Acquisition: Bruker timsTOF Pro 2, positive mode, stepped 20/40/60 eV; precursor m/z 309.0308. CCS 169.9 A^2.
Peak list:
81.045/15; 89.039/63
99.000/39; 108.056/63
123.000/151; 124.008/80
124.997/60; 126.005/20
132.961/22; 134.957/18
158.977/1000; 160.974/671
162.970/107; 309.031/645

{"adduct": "[M+H]+", "formula": "C13H10Cl2N4O", "smiles": "Cn1ncc2c(=O)n(Cc3ccc(Cl)cc3Cl)cnc21"}
